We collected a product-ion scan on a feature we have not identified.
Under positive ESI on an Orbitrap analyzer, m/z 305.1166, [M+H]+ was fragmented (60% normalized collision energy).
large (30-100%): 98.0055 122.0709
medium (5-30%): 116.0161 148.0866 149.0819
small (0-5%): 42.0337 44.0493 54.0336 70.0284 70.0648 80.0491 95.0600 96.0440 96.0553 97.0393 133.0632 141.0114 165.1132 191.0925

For [M+H]+ the neutral molecule weighs 305.1166 - 1.0073 = 304.1093.
5 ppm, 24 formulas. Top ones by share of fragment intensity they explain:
C12H20N2O5S +0.1 ppm, 63%
C13H16N6OS -4.3 ppm, 100%
C13H21FN2OS2 +4.6 ppm, 63%
Peak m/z 122.0709 is consistent with C6H8N3+, a subformula of C13H16N6OS but not of C12H20N2O5S.
Result: C13H16N6OS explains the most MS/MS signal at -4.3 ppm, RDBE 9.
Interpretation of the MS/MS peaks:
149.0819 C7H9N4+, loss of C6H8N2OS
148.0866 C8H10N3+, loss of C5H7N3OS
141.0114 C5H5N2OS+, loss of C8H12N4
122.0709 C6H8N3+, loss of C7H9N3OS
98.0055 C4H4NS+, loss of C9H13N5O
97.0393 C4H5N2O+, loss of C9H12N4S
95.0600 C5H7N2+, loss of C8H10N4OS
80.0491 C5H6N+, loss of C8H11N5OS
54.0336 C3H4N+, loss of C10H13N5OS
Bond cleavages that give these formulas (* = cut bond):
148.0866 *CCN(CC*)c1ncccn1
141.0114 *C(=O)NCc1nccs1
98.0055 *Cc1nccs1
Pretty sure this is n1cccnc1N1CCN(C(=O)NCc2nccs2)CC1 - formula checks out as C13H16N6OS.
